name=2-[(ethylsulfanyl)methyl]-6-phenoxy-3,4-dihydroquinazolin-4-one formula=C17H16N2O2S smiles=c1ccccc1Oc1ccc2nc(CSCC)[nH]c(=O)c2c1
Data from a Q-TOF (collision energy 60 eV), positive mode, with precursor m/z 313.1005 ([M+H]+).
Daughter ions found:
small peaks (up to 5%): [147.0560, 153.0609]
mid-size peaks (5 to 30%): [145.0401, 151.0547, 169.0651, 175.0506, 194.0601, 197.0728, 221.0716, 222.0614, 224.0712]
big peaks (over 30%): [77.0394, 115.0549, 139.0547, 140.0506, 141.0703, 166.0656, 196.0761]
Collision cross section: 178.2
